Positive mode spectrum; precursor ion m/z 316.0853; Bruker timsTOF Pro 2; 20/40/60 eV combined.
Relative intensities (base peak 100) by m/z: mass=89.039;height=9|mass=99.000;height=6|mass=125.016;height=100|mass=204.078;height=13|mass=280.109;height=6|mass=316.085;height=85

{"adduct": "[M+H]+", "formula": "C16H14ClN3O2", "name": "1-[(4-chlorophenyl)methyl]-3,6-dimethyl-1H-pyrazolo[3,4-b]pyridine-4-carboxylic acid", "smiles": "Cc1cc(C(=O)O)c2c(C)nn(Cc3ccc(Cl)cc3)c2n1"}
